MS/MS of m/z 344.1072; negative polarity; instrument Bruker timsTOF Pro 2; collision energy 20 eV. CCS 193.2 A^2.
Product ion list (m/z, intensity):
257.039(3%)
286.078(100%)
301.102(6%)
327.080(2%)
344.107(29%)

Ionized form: [M-H]-. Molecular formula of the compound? C17H19N3O3S. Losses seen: CHNO (isocyanic acid) to 301.102. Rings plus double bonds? 10. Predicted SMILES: CCSc1ccc(C(=O)Nc2ccc(OCC(N)=O)cc2C)cn1.
